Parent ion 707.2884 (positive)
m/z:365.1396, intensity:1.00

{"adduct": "[2M+Na]+", "formula": "C18H19FN4O2", "instrument": "Bruker timsTOF Pro 2", "collision_energy": "20/40/60 eV combined", "ccs": "252.4"}
